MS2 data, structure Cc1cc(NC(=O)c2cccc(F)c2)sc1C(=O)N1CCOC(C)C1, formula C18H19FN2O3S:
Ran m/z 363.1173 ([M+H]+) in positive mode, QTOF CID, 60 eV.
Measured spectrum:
S (>30%):
123.0245 [C7H4FO+], 95.0294 [C6H4F+]
M (5-30%):
75.0227 [C6H3+]
W (<5%):
74.0151 [C6H2+], 70.0286 [C3H4NO+]
Collision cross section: 188.8
